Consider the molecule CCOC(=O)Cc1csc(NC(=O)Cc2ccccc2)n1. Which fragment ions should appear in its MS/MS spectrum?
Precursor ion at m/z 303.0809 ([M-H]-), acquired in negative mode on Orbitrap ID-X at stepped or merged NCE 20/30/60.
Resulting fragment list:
185.0386 [999] [C7H9N2O2S-]
303.0815 [821] [C15H15N2O3S-]
57.9754 [251]
138.9969 [153] [C5H3N2OS-]
158.0276 [116] [C6H8NO2S-]
117.0344 [64] [C8H5O-]
159.0563 [63]
91.0550 [36] [C7H7-]
111.0024 [33] [C4H3N2S-]
111.9865 [27] [C4H2NOS-]
